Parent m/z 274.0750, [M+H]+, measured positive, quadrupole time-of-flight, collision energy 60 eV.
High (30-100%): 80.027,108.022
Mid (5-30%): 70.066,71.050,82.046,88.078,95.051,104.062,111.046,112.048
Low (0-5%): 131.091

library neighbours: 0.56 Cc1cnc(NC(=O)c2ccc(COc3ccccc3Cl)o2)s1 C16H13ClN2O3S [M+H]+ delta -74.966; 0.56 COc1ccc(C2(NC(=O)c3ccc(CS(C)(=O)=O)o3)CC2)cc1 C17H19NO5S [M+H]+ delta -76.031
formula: C11H15NO5S
precursor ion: C11H16NO5S+
rdbe: 5
smiles: COc1cccc(O)c1S(=O)(=O)NC1CCOC1
name: 2-hydroxy-6-methoxy-N-(oxolan-3-yl)benzene-1-sulfonamide
